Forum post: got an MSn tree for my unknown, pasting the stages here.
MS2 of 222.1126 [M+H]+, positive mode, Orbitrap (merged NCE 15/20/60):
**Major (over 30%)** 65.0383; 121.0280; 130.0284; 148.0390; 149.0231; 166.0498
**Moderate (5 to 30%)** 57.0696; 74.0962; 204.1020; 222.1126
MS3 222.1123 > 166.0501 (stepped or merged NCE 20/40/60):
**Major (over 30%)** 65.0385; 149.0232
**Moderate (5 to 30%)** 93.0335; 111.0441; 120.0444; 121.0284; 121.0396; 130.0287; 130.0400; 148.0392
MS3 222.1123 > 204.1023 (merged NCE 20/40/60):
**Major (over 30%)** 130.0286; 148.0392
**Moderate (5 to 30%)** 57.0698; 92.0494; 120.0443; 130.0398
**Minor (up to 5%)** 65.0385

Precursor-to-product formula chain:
C12H16NO3+ -(C4H8)-> C8H8NO3+
C12H16NO3+ -(H2O)-> C12H14NO2+
- Based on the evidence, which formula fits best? C12H15NO3
- Give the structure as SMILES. CC(C)(C)NC(=O)c1ccccc1C(=O)O
- Best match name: 2-(tert-butylcarbamoyl)benzoic acid
